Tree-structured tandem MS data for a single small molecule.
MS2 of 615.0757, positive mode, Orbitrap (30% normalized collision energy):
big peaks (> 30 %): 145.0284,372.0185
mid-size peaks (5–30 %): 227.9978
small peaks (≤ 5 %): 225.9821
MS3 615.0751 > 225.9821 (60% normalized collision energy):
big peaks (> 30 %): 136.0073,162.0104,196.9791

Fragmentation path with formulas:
C29H25Cl2N2O7S+ -(C19H19NO6S)-> C10H6Cl2NO+
ADDUCT: [M+H]+
FORMULA: C29H24Cl2N2O7S
CLASS: Amino acids, peptides, and analogues
SMILES: CS(=O)(=O)c1cccc(CC(NC(=O)c2c(Cl)cc3c(c2Cl)CCN(C(=O)c2ccc4ccoc4c2)C3)C(=O)O)c1
NAME: Lifitegrast
